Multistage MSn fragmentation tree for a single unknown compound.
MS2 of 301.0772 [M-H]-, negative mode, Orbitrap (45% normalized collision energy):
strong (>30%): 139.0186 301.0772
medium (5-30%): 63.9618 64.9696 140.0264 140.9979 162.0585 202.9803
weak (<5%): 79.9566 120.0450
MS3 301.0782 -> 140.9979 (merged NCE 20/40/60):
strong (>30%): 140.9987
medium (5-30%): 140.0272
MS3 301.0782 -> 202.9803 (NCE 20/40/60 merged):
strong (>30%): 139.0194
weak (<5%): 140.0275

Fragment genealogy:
C13H18ClN2O2S- -(C6H12N)-> C7H6ClNO2S-
Q: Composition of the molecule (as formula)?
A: C13H19ClN2O2S
Q: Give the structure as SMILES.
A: c1c(Cl)ccc(C)c1NS(=O)(=O)N1CCC(C)CC1
Q: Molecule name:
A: N-(5-chloro-2-methylphenyl)-4-methylpiperidine-1-sulfonamide
